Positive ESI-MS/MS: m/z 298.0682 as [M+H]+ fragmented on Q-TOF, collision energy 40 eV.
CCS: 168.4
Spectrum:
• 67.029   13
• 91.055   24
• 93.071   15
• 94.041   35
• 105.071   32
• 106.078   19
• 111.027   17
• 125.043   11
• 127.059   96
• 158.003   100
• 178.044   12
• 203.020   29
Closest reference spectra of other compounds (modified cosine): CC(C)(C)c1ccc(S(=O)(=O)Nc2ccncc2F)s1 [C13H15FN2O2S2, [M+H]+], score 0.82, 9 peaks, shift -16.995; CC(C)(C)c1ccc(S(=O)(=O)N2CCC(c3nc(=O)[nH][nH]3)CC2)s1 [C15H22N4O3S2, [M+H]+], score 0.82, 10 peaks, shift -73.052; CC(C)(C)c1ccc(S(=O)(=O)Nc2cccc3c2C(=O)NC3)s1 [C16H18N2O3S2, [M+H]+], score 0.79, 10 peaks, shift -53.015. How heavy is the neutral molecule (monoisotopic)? 297.0606. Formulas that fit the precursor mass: C12H15N3O2S2 (+1.2 ppm), C14H16ClNO2S (+6.4 ppm), C7H15F3NO6P (+6.8 ppm), C8H15N3O7S (-7.2 ppm); 52 CHNOPSFCl formulas within 10 ppm. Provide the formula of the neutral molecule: C12H15N3O2S2. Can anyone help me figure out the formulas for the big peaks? 203.020 C8H11O2S2+, 158.003 C4H4N3O2S+, 127.059 C7H11S+, 125.043 C7H9S+, 94.041 C4H4N3+. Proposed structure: c1cc(S(=O)(=O)Nc2ncccn2)sc1C(C)(C)C. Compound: 5-tert-butyl-N-(pyrimidin-2-yl)thiophene-2-sulfonamide.
